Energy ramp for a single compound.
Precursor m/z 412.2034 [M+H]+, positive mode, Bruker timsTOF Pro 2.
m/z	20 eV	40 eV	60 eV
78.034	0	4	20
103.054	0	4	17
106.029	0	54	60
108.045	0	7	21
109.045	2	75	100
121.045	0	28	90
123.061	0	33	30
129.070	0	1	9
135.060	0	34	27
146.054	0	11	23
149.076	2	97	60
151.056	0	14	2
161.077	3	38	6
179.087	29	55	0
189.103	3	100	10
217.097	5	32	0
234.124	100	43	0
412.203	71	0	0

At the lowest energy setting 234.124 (C12H16N3O2+) is the base peak; at the highest, 109.045 (C7H6F+) is.
formula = C23H26FN3O3
smiles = O=C(NC1(c2ccc(F)cc2)CCOCC1)C1CCN(C(=O)c2cccnc2)CC1
